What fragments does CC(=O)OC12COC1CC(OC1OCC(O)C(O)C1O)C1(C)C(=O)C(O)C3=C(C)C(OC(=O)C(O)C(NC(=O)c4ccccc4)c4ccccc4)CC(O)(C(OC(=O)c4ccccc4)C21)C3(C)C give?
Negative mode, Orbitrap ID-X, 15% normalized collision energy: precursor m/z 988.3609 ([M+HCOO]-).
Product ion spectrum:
| m/z | rel. int. | ion |
|---|---|---|
| 121.029 | 3 |  |
| 238.086 | 4 | C15H12NO2- |
| 284.092 | 100 | C16H14NO4- |
| 326.102 | 8 |  |
